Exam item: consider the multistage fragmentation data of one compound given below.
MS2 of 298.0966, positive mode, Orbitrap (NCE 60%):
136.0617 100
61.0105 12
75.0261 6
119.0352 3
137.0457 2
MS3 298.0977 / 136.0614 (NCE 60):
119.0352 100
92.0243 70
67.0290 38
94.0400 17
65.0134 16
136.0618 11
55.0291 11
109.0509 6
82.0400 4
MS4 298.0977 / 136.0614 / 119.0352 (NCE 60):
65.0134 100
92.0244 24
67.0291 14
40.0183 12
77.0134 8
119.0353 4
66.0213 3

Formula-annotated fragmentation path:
C11H16N5O3S+, minus C6H10O3S gives C5H6N5+, minus H3N gives C5H3N4+
Determine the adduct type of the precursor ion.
[M+H]+
Best-fit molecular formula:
C11H15N5O3S
What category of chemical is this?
5-deoxyribonucleosides / 5-deoxy-5-thionucleosides
Which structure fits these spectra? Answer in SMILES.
Nc1ncnc2c1ncn2C1OC(CSC)C(O)C1O
Name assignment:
Methylthioadenosine
Taxa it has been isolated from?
Homo sapiens, Ephedra distachya, Arabidopsis thaliana
